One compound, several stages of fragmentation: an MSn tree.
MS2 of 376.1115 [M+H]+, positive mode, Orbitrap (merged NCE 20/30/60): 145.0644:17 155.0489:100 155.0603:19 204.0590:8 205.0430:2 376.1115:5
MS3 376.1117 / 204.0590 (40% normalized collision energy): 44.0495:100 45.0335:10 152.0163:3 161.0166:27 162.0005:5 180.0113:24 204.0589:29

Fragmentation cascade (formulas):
C21H18N3O2S+, minus C11H8O2 gives C10H10N3S+
{"formula": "C21H17N3O2S", "smiles": "c1ccc(C(=O)NCCNC(=O)c2nc3ccccc3s2)c2ccccc12"}
